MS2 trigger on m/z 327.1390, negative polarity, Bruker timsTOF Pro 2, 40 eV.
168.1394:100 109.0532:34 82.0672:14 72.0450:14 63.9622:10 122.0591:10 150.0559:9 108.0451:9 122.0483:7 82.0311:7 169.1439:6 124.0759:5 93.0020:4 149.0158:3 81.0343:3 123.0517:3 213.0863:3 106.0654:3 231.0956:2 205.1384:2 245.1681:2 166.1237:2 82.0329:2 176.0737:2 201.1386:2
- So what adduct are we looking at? [M-H]-
- Neutral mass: 328.1457
- What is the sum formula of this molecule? C15H24N2O4S
- Structure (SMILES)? Cc1cc(CS(=O)(=O)C(C)C(=O)NCC2CCCCC2)no1
